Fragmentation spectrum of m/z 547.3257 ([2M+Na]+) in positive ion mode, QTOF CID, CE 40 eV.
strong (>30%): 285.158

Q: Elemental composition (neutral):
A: C15H22N2O2
Q: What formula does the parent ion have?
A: C30H44N4NaO4+
